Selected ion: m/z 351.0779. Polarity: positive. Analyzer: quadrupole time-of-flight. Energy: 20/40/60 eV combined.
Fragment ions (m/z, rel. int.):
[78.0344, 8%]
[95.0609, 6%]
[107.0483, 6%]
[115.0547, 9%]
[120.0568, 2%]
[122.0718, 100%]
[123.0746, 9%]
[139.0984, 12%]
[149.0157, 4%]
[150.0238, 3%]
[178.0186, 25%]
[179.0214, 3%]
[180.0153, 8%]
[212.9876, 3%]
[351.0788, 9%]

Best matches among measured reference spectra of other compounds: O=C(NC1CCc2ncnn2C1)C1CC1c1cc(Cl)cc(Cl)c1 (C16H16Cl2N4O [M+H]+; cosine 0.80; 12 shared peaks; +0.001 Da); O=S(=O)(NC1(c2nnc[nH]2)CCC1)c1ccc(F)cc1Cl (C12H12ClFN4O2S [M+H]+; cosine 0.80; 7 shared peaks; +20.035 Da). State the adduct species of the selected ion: [M+H]+. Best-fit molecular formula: C16H16Cl2N4O. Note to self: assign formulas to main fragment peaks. 139.0984 C6H11N4+; 122.0718 C6H8N3+; 115.0547 C9H7+. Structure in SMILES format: O=C(NC1(c2nnc[nH]2)CCC1)C1CC1c1ccc(Cl)c(Cl)c1.
